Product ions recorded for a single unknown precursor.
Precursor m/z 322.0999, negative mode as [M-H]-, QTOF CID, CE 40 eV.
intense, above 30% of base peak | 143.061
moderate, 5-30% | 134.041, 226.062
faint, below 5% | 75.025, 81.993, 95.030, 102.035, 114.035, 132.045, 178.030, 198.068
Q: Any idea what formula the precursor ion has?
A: C18H13FN3O2-
Q: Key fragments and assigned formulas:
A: 226.062 C12H8N3O2-, 178.030 C9H5FNO2-, 143.061 C9H7N2-, 134.041 C8H5FN-, 95.030 C6H4F-
Q: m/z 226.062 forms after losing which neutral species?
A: C6H5F
Q: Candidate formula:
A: C18H14FN3O2
Q: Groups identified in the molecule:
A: amide; benzene ring; pyridine; aryl fluoride
Q: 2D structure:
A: O=C(CNC(=O)c1ccccc1F)Nc1ccc2ncccc2c1
